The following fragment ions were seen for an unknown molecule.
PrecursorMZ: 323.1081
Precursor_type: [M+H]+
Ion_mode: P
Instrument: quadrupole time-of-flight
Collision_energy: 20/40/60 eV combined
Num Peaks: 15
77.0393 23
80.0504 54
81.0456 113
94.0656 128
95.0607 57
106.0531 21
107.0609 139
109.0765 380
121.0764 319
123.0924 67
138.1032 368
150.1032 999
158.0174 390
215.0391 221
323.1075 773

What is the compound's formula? C15H16ClFN4O
Please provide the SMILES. CC1CN(CC(=O)Nc2ccc(Cl)c(F)c2)Cc2c[nH]nc21
